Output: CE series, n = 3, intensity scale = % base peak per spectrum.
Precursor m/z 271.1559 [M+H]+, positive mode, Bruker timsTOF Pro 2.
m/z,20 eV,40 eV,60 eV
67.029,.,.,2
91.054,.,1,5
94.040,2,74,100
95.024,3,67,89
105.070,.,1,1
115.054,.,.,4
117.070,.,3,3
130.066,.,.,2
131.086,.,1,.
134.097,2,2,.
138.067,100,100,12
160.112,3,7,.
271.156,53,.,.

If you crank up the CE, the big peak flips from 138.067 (C6H8N3O+) to 94.040 (C4H4N3+).
- Top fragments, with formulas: 138.067 C6H8N3O+, 95.024 C4H3N2O+, 94.040 C4H4N3+
- Which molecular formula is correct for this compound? C15H18N4O
- Please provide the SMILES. O=C(NCCN1CCc2ccccc2C1)c1cc[nH]n1
